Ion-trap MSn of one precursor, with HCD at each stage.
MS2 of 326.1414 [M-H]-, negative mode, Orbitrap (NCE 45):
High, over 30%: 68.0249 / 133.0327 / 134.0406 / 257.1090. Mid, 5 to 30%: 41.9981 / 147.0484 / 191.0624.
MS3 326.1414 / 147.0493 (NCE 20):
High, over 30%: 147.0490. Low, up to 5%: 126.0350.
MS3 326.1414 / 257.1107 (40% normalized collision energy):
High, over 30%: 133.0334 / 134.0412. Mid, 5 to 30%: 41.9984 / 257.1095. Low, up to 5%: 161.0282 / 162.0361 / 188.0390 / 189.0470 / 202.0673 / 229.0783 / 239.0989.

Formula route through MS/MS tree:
C17H17FN5O-, minus C2H3N3 gives C15H14FN2O-
formula: C17H18FN5O
smiles: O=C(c1cc2cc(F)ccc2[nH]1)N1CCCC(Cn2ccnn2)C1
